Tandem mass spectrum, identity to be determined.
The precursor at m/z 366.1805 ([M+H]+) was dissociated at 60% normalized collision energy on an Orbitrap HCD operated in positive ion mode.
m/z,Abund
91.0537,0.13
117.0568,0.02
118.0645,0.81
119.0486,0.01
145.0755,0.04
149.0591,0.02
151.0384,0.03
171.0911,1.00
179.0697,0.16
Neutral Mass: 365.1739
Fragments: 179.0697 C10H11O3+; 171.0911 C11H11N2+; 145.0755 C9H9N2+; 118.0645 C8H8N+; 91.0537 C7H7+
Formula: C21H23N3O3
Rdbe: 12
Smiles: COC(=O)c1cc(CNC(C)c2ncc(-c3ccccc3)[nH]2)ccc1OC
